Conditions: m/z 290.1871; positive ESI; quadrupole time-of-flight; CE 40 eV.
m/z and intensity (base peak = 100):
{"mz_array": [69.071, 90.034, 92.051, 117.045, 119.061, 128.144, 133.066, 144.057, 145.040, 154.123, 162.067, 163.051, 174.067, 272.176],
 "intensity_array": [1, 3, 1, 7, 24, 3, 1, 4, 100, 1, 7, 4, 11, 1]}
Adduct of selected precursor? [M+H]+. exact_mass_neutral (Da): 289.1790. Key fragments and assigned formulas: 174.067 C9H8N3O+; 145.040 C8H5N2O+; 119.061 C7H7N2+. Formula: C16H23N3O2. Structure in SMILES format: CCC(CC)(CCO)CNC(=O)c1nc2ccccc2[nH]1.
